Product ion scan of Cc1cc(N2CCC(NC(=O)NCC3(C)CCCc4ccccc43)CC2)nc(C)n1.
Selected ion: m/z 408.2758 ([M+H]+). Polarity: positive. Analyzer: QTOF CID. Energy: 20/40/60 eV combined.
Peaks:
408.2774 91 / 233.1407 100 / 207.1607 9 / 205.1451 6 / 190.1343 29 / 162.1031 4 / 136.0873 26 / 117.0702 6
CCS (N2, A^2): 210.7
